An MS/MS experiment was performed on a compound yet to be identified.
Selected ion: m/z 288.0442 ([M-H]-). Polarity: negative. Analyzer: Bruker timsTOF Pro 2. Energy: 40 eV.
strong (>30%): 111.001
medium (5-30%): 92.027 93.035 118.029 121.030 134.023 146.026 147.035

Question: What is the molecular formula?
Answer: C15H12ClNO3
Question: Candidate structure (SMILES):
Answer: O=C(NCc1ccc2c(c1)OCO2)c1ccc(Cl)cc1
